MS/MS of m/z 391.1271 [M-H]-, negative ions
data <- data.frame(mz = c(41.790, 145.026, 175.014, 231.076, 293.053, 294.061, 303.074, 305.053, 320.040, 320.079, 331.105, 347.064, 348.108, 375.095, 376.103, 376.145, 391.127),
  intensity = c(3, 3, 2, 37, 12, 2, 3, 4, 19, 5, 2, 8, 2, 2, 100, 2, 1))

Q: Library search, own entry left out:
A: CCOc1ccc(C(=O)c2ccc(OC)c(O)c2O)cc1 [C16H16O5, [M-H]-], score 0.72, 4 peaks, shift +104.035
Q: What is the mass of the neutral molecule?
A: 392.1348
Q: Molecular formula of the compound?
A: C20H19F3N2O3
Q: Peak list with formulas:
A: 376.103 C19H15F3N2O3-; 320.079 C16H11F3N2O2-; 231.076 C12H11N2O3-
Q: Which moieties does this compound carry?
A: amide; lactam; methoxy; benzene ring; trifluoromethyl
Q: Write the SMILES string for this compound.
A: COc1ccc(NC(=O)c2cccc(C(F)(F)F)c2)cc1N1CCCCC1=O
Q: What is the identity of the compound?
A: N-[4-methoxy-3-(2-oxopiperidin-1-yl)phenyl]-3-(trifluoromethyl)benzamide
Q: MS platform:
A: Orbitrap ID-X
Q: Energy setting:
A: 45% (normalized)
